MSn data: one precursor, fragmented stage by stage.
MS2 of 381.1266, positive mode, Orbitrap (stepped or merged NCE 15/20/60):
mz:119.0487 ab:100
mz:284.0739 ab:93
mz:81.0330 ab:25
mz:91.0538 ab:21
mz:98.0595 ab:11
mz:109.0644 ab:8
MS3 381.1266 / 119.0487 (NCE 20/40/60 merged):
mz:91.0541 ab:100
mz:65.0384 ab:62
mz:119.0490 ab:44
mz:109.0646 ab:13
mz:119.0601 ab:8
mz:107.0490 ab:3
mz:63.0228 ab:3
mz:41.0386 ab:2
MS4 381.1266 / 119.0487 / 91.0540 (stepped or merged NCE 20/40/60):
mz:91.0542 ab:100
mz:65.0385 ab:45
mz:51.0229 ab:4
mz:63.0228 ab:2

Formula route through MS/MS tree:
C21H21N2O3S+, minus C13H14N2O2S gives C8H7O+, minus CO gives C7H7+
Adduct: [M+H]+
Formula: C21H20N2O3S
Smiles: Cc1ccccc1C(=O)Nc1sc2c(c1C(=O)NCc1ccco1)CCC2
Name: N-(2-furylmethyl)-2-[(2-methylbenzoyl)amino]-5,6-dihydro-4H-cyclopenta[b]thiophene-3-carboxamide
